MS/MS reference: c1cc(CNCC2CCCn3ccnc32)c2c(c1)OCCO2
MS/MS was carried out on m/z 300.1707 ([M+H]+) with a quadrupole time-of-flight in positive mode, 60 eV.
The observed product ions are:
BEGIN PEAKS
77.039   100% (C6H5+)
149.061   89% (C9H9O2+)
105.034   55% (C7H5O+)
91.054   34% (C7H7+)
103.054   30% (C8H7+)
123.092   21% (C7H11N2+)
93.070   19% (C7H9+)
121.065   12% (C8H9O+)
END PEAKS
CCS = 170.4
